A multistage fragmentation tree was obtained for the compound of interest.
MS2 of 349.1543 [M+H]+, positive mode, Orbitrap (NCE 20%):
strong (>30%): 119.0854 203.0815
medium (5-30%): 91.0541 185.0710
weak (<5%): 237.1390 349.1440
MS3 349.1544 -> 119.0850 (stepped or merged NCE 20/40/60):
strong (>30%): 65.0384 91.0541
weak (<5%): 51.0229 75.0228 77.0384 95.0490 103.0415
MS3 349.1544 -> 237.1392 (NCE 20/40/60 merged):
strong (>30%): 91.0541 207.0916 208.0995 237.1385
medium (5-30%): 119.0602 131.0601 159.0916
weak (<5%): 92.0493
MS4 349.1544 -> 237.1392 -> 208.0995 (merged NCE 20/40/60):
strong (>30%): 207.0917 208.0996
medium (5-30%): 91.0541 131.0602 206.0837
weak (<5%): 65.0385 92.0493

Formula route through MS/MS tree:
C21H21N2O3+ -(C12H10N2O3)-> C9H11+
C21H21N2O3+ -(C5H4O3)-> C16H17N2+ -(C2H5)-> C14H12N2+
Which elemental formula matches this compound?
C21H20N2O3
Top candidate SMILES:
CCC(C(=O)Nc1ccccc1NC(=O)c1ccco1)c1ccccc1
State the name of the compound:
N-{2-[(2-phenylbutanoyl)amino]phenyl}-2-furamide
